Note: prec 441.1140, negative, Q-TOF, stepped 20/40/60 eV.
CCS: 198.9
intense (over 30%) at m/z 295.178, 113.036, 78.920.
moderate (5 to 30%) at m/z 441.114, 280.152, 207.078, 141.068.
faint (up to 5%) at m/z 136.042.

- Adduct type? [M-H]-
- Give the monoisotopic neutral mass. 442.1216
- Identify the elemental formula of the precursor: C18H26BrN4O4-
- Product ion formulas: 295.178 C14H23N4O3-; 113.036 C4H5N2O2-; 78.920 Br-
- m/z 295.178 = C14H23N4O3-
- Assign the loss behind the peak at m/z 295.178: C4H3BrO
- Can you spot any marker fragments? 78.920 = bromide
- Which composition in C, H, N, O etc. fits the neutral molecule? C18H27BrN4O4
- How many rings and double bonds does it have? 7
- Notes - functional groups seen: amide, tertiary amine, piperidine, furan, aryl bromide
- Structure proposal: CC(NC(=O)CN(C)C(=O)c1ccc(Br)o1)C(=O)NCCN1CCCCC1
